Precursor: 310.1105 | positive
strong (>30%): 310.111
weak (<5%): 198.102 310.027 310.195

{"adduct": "[M+H]+", "neutral_mass": "309.1033", "formula": "C18H16ClN3", "smiles": "Cc1cc2n(n1)C(c1ccc(Cl)cc1)Nc1c(C)cccc1-2", "instrument": "Orbitrap ID-X", "collision_energy": "NCE 20%"}
